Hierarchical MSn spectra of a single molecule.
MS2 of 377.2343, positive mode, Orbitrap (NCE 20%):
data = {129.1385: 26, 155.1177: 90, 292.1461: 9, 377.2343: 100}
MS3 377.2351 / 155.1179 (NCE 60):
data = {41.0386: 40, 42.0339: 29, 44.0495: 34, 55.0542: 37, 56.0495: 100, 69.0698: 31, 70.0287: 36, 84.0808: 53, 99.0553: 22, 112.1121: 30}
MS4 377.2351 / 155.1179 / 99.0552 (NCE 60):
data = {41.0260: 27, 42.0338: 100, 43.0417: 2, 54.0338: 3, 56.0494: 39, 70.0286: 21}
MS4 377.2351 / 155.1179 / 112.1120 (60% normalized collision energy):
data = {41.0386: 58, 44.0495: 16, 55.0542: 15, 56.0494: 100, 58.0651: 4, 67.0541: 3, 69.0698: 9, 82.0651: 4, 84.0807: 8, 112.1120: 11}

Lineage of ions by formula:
C20H30FN4O2+, minus C12H15FN2O gives C8H15N2O+, minus C4H8 gives C4H7N2O+
C20H30FN4O2+, minus C12H15FN2O gives C8H15N2O+, minus CHNO gives C7H14N+
1. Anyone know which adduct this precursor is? [M+H]+
2. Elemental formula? C20H29FN4O2
3. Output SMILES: c1(C(=O)N2CCC(NC(=O)NCCN3CCCCC3)CC2)ccccc1F
